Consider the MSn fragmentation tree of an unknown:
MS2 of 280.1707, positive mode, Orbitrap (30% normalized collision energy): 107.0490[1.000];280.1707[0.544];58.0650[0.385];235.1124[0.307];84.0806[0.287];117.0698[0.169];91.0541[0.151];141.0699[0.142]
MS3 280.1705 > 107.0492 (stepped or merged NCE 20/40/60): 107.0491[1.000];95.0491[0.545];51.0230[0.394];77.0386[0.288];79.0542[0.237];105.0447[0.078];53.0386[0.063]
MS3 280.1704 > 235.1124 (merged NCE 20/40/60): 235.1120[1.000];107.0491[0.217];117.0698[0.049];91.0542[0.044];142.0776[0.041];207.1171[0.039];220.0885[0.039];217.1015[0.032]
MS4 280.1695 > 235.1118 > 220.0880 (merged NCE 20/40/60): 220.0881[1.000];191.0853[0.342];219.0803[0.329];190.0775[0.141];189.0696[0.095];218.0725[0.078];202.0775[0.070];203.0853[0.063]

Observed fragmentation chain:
C19H22NO+ -(C12H15N)-> C7H7O+
C19H22NO+ -(C2H7N)-> C17H15O+ -(CH3)-> C16H12O+
{"adduct": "[M+H]+", "formula": "C19H21NO", "name": "doxepin", "smiles": "C(CCN(C)C)=C1c2ccccc2COc2ccccc21"}
